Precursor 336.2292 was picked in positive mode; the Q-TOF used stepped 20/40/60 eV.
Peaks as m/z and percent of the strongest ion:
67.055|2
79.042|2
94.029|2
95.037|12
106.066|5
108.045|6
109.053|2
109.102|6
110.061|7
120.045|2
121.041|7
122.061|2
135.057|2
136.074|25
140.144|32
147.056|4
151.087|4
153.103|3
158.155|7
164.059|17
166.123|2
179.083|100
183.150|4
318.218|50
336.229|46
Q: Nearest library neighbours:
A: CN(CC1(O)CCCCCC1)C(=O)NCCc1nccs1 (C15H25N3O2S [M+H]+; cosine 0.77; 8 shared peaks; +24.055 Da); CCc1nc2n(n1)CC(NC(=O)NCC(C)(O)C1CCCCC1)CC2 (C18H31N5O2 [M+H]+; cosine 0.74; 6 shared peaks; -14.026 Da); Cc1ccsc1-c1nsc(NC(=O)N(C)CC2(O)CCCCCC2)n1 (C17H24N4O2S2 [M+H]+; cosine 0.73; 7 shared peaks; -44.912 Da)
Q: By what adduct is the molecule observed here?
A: [M+H]+
Q: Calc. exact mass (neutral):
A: 335.2209
Q: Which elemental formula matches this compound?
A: C18H29N3O3
Q: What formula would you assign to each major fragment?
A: 318.218 C18H28N3O2+; 179.083 C9H11N2O2+; 164.059 C8H8N2O2+; 158.155 C9H20NO+; 140.144 C9H18N+; 110.061 C6H8NO+; 109.102 C8H13+; 95.037 C5H5NO+
Q: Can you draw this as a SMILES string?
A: COc1cnccc1C(C)NC(=O)N(C)CC1(O)CCCCCC1
Q: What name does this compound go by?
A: 1-[(1-hydroxycycloheptyl)methyl]-3-[1-(3-methoxypyridin-4-yl)ethyl]-1-methylurea
